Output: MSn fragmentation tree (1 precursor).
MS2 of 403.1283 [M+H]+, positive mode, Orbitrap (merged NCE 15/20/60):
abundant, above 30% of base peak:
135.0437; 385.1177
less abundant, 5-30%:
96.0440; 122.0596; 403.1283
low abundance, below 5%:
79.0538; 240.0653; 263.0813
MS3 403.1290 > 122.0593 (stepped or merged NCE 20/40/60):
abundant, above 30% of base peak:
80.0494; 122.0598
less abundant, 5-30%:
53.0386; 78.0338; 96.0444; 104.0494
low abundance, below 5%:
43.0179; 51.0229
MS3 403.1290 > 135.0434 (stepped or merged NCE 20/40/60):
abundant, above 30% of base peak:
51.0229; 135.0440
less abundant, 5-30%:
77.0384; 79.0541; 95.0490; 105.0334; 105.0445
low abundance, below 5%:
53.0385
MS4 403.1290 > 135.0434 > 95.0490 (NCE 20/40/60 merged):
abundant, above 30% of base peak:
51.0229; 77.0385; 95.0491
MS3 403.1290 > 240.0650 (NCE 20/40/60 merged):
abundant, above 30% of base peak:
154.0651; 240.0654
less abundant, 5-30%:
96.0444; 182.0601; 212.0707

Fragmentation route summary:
C23H19N2O5+ -(C16H11NO4)-> C7H8NO+
C23H19N2O5+ -(C15H12N2O3)-> C8H7O2+ -(C2O)-> C6H7O+
C23H19N2O5+ -(C9H9NO2)-> C14H10NO3+
{"formula": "C23H18N2O5", "smiles": "O=C(CC1(O)C(=O)N(Cc2ccc3c(c2)OCO3)c2ccccc21)c1ccccn1"}
